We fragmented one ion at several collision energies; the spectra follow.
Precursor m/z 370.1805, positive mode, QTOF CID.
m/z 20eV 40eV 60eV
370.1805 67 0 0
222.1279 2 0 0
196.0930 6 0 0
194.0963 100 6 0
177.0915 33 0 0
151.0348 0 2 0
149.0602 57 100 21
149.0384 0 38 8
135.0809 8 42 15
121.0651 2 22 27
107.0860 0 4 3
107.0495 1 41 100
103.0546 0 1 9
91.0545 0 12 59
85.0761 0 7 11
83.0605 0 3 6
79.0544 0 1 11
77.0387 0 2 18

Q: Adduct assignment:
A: [M+H]+
Q: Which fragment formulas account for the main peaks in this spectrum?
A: 177.0915 C11H13O2+, 149.0602 C9H9O2+, 135.0809 C9H11O+, 121.0651 C8H9O+, 107.0495 C7H7O+, 91.0545 C7H7+, 85.0761 C4H9N2+, 79.0544 C6H7+
Q: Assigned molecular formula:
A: C17H27N3O4S
Q: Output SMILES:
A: CCOc1ccccc1CCC(=O)N1CCN(S(=O)(=O)N(C)C)CC1
